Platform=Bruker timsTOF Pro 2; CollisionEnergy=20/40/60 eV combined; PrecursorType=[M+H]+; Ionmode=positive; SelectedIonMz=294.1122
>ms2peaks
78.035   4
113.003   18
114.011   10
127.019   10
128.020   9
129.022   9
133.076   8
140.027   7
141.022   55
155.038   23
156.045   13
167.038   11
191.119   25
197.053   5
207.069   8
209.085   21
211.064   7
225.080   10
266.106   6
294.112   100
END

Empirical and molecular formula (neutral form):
C13H16ClN5O
What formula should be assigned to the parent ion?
C13H17ClN5O+
Can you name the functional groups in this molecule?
alcohol, pyridine, piperidine, aryl chloride
Annotation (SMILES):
OC1(Cn2ccnn2)CCCN(c2ccncc2Cl)C1
